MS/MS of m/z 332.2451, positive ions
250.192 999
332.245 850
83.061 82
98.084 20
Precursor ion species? [M+H]+. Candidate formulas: C15H30FN5O2 (-1.6 ppm), C18H29N5O (+1.9 ppm), C13H29F4N5 (+5.8 ppm), C17H33NO5 (+5.9 ppm), C15H33N5OS (-8.3 ppm); 9 CHNOPSFCl formulas within 10 ppm. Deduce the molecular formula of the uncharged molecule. C18H29N5O. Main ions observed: 250.192 C14H24N3O+, 83.061 C4H7N2+. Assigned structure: CN1CCN(CCCC2(C#N)CCOCC2)CC1c1nccn1C. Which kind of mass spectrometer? Bruker timsTOF Pro 2. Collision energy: 20 eV. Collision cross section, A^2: 179.9.
